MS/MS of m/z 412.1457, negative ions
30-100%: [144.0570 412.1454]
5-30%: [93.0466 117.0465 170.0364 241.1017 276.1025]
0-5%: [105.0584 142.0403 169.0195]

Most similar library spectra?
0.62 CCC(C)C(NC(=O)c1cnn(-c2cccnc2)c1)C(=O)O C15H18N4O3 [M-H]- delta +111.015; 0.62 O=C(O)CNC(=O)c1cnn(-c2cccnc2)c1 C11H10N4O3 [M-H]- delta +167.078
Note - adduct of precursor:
[M-H]-
Assigned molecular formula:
C20H23N5O3S
Annotate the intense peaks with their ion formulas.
241.1017 C11H17N2O2S-; 170.0364 C9H4N3O-; 144.0570 C8H6N3-
Top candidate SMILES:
CCN(CC)S(=O)(=O)c1cc(NC(=O)c2cnn(-c3cccnc3)c2)ccc1C
Instrument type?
Bruker timsTOF Pro 2
CE:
20/40/60 eV combined
CCS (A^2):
205.7
